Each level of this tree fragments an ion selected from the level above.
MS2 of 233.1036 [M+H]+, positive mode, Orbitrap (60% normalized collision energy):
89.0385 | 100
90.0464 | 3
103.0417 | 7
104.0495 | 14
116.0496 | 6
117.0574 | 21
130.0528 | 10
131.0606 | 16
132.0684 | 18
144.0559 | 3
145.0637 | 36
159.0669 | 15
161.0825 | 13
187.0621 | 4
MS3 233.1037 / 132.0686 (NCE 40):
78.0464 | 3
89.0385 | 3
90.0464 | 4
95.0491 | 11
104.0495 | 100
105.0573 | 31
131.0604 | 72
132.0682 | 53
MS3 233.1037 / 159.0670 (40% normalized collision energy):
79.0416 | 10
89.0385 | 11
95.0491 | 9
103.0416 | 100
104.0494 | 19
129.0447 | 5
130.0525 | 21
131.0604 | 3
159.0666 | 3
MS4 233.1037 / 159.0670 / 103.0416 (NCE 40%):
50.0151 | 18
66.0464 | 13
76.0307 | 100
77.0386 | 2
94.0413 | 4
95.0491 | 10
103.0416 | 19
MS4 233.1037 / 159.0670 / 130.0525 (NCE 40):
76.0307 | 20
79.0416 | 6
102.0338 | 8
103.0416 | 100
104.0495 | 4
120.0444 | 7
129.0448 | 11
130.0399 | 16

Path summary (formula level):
C11H13N4O2+, minus C3H6O2 gives C8H7N4+, minus HN2 gives C8H6N2+
Give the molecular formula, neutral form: C11H12N4O2. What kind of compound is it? Organoheterocyclic compounds > Diazanaphthalenes > Benzodiazines. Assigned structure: C(C)OC(=O)NNc1nncc2ccccc12. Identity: todralazine.
